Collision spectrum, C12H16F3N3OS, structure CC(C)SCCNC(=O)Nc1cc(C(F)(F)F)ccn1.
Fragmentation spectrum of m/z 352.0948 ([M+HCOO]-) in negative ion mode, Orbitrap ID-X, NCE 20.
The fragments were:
intense (30-100%): 161.0328 [C6H4F3N2-] / 306.0892 [C12H15F3N3OS-]
moderate (5-30%): 44.9978 / 61.9879 / 75.0270 [C3H7S-] / 230.0542 [C9H7F3N3O-]
